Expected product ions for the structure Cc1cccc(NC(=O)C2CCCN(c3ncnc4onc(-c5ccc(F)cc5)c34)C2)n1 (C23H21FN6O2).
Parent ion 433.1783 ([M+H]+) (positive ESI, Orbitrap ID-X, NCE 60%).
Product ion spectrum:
intense: 135.055	147.091	186.066	201.102
moderate: 110.060	173.107	189.046	245.084
